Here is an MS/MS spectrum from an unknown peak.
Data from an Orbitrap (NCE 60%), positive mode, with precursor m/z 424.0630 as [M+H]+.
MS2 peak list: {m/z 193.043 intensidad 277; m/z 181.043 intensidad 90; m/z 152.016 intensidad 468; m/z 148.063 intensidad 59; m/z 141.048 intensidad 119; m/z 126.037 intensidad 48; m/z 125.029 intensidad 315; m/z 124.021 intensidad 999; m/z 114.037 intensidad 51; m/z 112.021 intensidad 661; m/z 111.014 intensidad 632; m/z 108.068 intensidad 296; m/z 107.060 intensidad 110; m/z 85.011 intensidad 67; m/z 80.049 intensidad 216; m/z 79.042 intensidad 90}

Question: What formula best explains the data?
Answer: C17H17N3O6S2
Question: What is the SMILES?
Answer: CC(=O)OCC1=C(C(=O)O)N2C(=O)C(NC(=O)CSc3ccncc3)C2SC1
Question: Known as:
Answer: cephapirin
